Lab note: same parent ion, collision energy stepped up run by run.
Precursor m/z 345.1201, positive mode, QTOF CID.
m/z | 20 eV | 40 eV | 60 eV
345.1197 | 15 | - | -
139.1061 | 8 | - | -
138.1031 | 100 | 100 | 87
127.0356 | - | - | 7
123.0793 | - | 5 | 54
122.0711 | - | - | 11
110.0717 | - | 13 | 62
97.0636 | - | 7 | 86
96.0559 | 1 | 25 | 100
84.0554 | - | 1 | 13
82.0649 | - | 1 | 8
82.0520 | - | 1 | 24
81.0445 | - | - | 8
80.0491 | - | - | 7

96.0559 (C4H6N3+) becomes the base peak at high energy, while 138.1031 (C7H12N3+) holds that role at low energy.
Which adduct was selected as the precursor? [M+H]+. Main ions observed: 138.1031 C7H12N3+; 122.0711 C6H8N3+; 96.0559 C4H6N3+; 84.0554 C3H6N3+. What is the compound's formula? C14H18F2N4O2S. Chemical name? 2,5-difluoro-4-methyl-N-[2-methyl-1-(5-methyl-4H-1,2,4-triazol-3-yl)propyl]benzene-1-sulfonamide. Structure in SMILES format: Cc1cc(F)c(S(=O)(=O)NC(c2nnc(C)[nH]2)C(C)C)cc1F.
